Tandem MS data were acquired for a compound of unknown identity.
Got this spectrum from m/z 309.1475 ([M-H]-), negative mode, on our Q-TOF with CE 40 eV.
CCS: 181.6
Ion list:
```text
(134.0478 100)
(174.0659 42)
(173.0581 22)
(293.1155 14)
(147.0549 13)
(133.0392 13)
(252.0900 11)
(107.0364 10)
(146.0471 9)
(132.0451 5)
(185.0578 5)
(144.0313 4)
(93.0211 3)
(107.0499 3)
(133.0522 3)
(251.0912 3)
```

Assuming [M-H]-, subtracting the adduct gives 309.1475 + 1.0073 = 310.1548 Da for the neutral.
33 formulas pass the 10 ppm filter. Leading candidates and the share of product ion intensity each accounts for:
C16H18N6O +1.8 ppm, 100%
C13H19FN6O2 -1.9 ppm, 97%
C14H23N4O2P -3.5 ppm, 99%
C15H23ClN4O -4.1 ppm, 99%
Given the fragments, C16H18N6O is the most plausible formula (+1.8 ppm; RDBE 11).
Given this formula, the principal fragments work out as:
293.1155 C15H13N6O-, loss of CH4
173.0581 C7H5N6-, loss of C9H12O
132.0451 C8H6NO-, loss of C8H11N5
107.0499 C7H7O-, loss of C9H10N6
107.0364 C4H3N4-, loss of C12H14N2O
The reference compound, COc1ccc(CNc2ncnc(-n3cccn3)c2N)cc1C, has the formula C16H18N6O.
